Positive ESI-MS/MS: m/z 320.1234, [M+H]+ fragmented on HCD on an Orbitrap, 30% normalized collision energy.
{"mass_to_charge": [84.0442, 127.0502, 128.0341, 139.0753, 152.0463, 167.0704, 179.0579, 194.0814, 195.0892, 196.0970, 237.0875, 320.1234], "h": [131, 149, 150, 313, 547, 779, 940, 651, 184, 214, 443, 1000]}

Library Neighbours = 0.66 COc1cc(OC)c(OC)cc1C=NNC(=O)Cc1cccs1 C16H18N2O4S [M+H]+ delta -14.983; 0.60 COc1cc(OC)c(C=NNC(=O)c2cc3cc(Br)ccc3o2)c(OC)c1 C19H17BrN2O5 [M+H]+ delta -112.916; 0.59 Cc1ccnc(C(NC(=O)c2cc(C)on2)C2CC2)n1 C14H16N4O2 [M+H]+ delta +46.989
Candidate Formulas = C11H21F3NO4P (+0.3 ppm), C10H18ClN7O3 (+0.5 ppm), C15H17N3O5 (-2.2 ppm), C14H20F2NO3P (+3.9 ppm); 20 CHNOPSFCl formulas within 5 ppm
Formula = C15H17N3O5
Rdbe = 9
Smiles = COc1cc(OC)c(OC)cc1C=NNC(=O)c1cc(C)on1
Name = 5-methyl-N'-(2,4,5-trimethoxybenzylidene)-3-isoxazolecarbohydrazide
